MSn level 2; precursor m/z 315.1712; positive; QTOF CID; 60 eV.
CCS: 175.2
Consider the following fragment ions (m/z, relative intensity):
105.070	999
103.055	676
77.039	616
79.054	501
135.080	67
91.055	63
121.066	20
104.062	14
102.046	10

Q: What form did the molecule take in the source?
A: [M+H]+
Q: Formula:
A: C18H22N2O3
Q: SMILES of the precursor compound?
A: Cc1ccc(CNC(=O)NC(CO)c2ccccc2)c(OC)c1
